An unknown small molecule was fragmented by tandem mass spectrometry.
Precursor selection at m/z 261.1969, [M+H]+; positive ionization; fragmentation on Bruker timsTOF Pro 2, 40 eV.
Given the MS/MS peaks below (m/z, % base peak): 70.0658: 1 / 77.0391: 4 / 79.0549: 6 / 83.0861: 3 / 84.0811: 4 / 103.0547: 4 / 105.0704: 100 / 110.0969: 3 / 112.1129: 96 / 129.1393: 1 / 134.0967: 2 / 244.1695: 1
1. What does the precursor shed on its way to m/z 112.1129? C9H11NO
2. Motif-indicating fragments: 84.0811 = tetrahydropyridinium (piperidine type); 77.0391 = phenyl
3. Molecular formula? C16H24N2O
4. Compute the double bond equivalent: 6
5. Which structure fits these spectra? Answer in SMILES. Cc1ccc(CC(=O)NCC2(C)CCNCC2)cc1
